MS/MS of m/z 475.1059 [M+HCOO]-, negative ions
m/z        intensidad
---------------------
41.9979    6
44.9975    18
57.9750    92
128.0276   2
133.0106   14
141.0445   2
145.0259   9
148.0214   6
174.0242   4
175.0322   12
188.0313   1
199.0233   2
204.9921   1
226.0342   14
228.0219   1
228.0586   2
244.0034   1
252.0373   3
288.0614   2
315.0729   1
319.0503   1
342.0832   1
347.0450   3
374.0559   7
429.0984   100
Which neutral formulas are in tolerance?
C21H17F3N4OS (+0.4 ppm), C17H29Cl2FN2OS2 (-1.3 ppm), C12H24Cl2F4N6S (-4.5 ppm); 137 CHNOPSFCl formulas within 5 ppm
Formula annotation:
C21H17F3N4OS
Anyone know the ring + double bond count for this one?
14
Any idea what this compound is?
N-({2-ETHYL-6-PHENYLIMIDAZO[2,1-B][1,3,4]THIADIAZOL-5-YL}METHYL)-4-(TRIFLUOROMETHYL)BENZAMIDE
Give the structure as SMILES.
CCc1nn2c(CNC(=O)c3ccc(C(F)(F)F)cc3)c(-c3ccccc3)nc2s1
Instrument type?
Orbitrap ID-X
Collision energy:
NCE 15/20/60 merged
